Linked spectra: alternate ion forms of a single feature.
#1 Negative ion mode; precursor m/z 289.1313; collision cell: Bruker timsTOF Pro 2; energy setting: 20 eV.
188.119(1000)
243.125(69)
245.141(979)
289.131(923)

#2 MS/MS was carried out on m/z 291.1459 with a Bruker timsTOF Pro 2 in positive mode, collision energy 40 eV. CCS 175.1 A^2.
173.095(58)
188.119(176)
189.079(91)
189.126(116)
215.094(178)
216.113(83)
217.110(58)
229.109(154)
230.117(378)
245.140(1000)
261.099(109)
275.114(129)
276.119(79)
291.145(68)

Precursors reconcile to 290.1386 from 289.1313 as [M-H]-; 290.1386 from 291.1459 as [M+H]+.
FORMULA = C14H18N4O3
FRAGMENTS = from the [M-H]- precursor, 245.141 C13H17N4O-, 243.125 C13H15N4O-, 188.119 C11H14N3-
SMILES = Cn1nc(C(C)(C)C)c2cc(C(=O)NCC(=O)O)cnc21
